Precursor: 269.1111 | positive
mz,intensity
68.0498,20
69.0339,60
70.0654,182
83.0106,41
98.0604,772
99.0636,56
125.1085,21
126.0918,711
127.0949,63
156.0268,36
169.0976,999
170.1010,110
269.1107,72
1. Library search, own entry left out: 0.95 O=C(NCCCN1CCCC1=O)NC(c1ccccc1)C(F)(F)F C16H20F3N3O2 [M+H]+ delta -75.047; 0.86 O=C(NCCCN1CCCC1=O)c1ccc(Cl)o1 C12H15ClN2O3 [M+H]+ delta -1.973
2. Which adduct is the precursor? [M+H]+
3. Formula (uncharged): C10H15F3N2O3
4. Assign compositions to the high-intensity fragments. 169.0976 C8H13N2O2+; 126.0918 C7H12NO+; 98.0604 C5H8NO+; 70.0654 C4H8N+; 69.0339 C4H5O+
5. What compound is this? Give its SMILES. O=C(NCCCN1CCCC1=O)OCC(F)(F)F
6. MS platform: Bruker timsTOF Pro 2
7. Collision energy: stepped 20/40/60 eV
8. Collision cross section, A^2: 153.6
